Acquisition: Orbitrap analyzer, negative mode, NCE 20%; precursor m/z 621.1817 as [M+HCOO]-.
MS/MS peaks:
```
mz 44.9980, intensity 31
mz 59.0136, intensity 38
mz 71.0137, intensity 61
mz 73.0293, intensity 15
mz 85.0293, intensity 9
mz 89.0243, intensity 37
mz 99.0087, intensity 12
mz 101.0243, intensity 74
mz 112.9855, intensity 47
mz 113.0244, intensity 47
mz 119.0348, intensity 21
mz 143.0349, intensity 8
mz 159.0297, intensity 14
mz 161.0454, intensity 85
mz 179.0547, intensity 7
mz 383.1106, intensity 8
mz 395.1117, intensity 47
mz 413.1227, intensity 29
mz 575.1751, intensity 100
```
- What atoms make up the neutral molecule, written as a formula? C28H32O13
- Biosynthesis-based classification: Shikimates and Phenylpropanoids; Lignans; Arylnaphthalene and aryltetralin lignans
- So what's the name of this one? Podophyllotoxin 4-O-glucoside
- Propose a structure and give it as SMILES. COc1cc(C2c3cc4c(cc3C(OC3OC(CO)C(O)C(O)C3O)C3COC(=O)C23)OCO4)cc(OC)c1OC
